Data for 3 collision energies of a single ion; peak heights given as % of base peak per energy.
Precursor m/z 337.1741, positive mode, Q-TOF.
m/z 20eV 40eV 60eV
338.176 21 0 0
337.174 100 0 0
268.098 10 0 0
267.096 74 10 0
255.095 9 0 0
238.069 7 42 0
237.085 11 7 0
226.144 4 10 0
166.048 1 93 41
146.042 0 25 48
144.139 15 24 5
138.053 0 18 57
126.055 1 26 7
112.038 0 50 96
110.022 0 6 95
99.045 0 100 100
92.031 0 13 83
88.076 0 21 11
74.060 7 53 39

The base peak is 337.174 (C15H24F3N2O3+) when the collision energy is low and 99.045 (C5H7O2+) when it is high.
1. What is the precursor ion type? [M+H]+
2. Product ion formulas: 267.096 C10H14F3N2O3+, 238.069 C9H11F3NO3+, 237.085 C9H12F3N2O2+, 226.144 C12H20NO3+, 166.048 C6H7F3NO+, 144.139 C8H18NO+, 138.053 C5H7F3N+, 126.055 C6H8NO2+
3. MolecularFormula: C15H23F3N2O3
4. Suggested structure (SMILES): CC(C)(C)C1CN(C(=O)C2CC(=O)N(CC(F)(F)F)C2)CCO1
